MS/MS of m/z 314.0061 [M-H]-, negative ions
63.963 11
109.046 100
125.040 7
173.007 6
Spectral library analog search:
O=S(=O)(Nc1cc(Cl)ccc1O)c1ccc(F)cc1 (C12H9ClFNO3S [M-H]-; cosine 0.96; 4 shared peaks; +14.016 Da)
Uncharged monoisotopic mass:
315.0132
Candidate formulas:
C13H11ClFNO3S (+0.5 ppm), C10H6FN3O8 (-1.6 ppm), C14H6FN3O3S (+6.3 ppm), C13H5F4NO4 (-6.6 ppm), C11H10ClF4NOS (+8.3 ppm); 75 CHNOPSFCl formulas within 10 ppm
Predicted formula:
C13H11ClFNO3S
State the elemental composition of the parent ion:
C13H10ClFNO3S-
Proposed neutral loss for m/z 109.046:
C6H4ClNO3S
Present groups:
phenol; aniline nitrogen; sulfonamide; benzene ring; aryl fluoride; aryl chloride
Enter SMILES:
Cc1cc(S(=O)(=O)Nc2cc(Cl)ccc2O)ccc1F
Instrument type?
Bruker timsTOF Pro 2
Energy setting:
60 eV
CCS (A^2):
163.7
